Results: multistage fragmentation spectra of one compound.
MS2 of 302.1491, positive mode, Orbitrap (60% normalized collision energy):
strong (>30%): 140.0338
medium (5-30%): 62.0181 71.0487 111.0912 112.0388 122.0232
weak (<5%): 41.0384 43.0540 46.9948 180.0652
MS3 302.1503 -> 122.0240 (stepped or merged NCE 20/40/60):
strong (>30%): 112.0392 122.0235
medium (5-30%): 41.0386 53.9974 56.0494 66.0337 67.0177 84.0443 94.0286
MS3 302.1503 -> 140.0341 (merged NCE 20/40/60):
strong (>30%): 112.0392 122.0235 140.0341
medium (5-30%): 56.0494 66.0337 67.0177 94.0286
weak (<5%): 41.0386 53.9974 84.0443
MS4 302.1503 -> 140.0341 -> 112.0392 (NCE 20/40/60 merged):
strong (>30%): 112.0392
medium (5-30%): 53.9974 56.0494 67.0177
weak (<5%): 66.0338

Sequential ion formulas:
C16H20N3O3+ -(C10H16N2O)-> C6H4NO2+
Ionization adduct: [M+H]+. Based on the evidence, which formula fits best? C16H19N3O3. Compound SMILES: N#CC1CCN(C(=O)c2cccnc2OC2CCOC2)CC1.
